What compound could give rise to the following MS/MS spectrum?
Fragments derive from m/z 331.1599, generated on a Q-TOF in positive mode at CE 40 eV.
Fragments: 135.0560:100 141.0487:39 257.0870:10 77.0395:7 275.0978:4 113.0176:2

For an [M+H]+ ion, the uncharged species has mass 331.1599 - 1.0073 = 330.1526 Da.
formula_candidates=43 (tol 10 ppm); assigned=C17H22N4OS; error=+3.6 ppm; rdbe=9
Product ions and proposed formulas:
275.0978 C13H15N4OS+, loss of butene (C4H8)
257.0870 C13H13N4S+, loss of C4H10O
141.0487 C6H9N2S+, loss of C11H14N2O
135.0560 C7H7N2O+, loss of C10H16N2S
Structural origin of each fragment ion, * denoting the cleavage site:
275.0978 *n1nc(C2CC2)cc1C(=O)Nc1nc(C2CC2)cs1
141.0487 *Nc1nc(C2CC2)cs1
135.0560 *C(=O)c1cc(C2CC2)nn1*
Assigned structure CC(C)(C)n1nc(C2CC2)cc1C(=O)Nc1nc(C2CC2)cs1; molecular formula C17H22N4OS.
